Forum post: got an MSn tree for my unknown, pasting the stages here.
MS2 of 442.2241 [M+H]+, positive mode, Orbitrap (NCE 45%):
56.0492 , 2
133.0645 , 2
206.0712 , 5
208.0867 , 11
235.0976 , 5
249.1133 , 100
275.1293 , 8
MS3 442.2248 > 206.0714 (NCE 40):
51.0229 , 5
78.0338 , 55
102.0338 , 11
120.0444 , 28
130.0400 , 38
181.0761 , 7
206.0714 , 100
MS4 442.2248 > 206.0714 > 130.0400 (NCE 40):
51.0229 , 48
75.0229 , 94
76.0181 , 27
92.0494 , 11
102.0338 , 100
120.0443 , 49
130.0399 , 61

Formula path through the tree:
C26H28N5O2+ -(C13H20N2O2)-> C13H8N3+
formula: C26H27N5O2
smiles: OC(COc1ccccc1)CN1CCN(c2nc(-c3cccnc3)nc3ccccc23)CC1
